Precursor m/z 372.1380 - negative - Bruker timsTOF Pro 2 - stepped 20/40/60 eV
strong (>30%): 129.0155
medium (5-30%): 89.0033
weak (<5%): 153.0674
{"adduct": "[M+HCOO]-", "neutral_mass": "327.1394", "candidate_formulas": "C15H19F2N3O3 (+1.1 ppm), C10H22FN5O4S (+6.6 ppm), C15H19F6N (-7.3 ppm), C12H23F2N3O3S (-9.2 ppm); 41 CHNOPSFCl formulas within 10 ppm", "formula": "C15H19F2N3O3", "fragments": "129.0155 C6H3F2O-; 89.0033 C6HO-", "smiles": "C1CCCC(NC(=O)NCCOc2ccc(F)c(F)c2)C(=O)N1"}
